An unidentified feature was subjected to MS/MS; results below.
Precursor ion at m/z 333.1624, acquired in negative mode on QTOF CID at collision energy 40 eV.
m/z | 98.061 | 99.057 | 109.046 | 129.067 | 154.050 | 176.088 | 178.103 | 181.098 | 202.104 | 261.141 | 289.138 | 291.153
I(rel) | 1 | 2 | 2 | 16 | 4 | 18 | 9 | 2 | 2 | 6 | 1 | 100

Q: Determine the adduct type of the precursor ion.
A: [M-H]-
Q: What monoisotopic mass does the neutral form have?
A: 334.1693
Q: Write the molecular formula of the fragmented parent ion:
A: C18H22FN2O3-
Q: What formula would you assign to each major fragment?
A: 291.153 C16H20FN2O2-, 176.088 C11H11FN-, 129.067 C5H9N2O2-
Q: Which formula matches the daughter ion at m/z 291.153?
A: C16H20FN2O2-
Q: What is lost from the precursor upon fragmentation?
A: C2H2O (ketene) to 291.153
Q: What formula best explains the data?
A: C18H23FN2O3
Q: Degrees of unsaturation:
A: 8
Q: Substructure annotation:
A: amide, benzene ring, morpholine, aryl fluoride
Q: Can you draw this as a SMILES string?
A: CC(=O)N1CCOCC1C(=O)NC1CCCC1c1ccc(F)cc1
